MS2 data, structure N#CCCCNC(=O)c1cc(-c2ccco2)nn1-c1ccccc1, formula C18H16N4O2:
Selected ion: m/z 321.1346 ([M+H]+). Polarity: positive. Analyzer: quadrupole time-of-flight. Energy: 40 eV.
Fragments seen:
106.0292  4
127.0547  3
129.0702  3
154.0658  15
155.0631  5
179.0612  8 = C12H7N2+
180.0683  5 = C12H8N2+
181.0766  10 = C12H9N2+
182.0681  3
208.0639  3 = C13H8N2O+
237.0665  100 = C14H9N2O2+
Collision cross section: 174.0
